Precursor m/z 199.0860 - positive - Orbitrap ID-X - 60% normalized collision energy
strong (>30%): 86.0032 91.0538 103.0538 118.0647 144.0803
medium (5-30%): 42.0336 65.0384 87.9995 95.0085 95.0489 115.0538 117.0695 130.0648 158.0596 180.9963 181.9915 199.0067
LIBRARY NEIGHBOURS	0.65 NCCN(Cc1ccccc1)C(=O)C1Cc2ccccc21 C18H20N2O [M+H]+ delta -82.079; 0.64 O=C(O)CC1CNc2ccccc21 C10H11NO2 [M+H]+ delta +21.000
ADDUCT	[M+H-H2O]+
NEUTRAL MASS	216.0899
FORMULA	C12H12N2O2
PRECURSOR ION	C12H11N2O+
FRAGMENTS	91.0538 C7H7+
SMILES	Cc1cccc(-c2nc(C(=O)O)c(C)[nH]2)c1
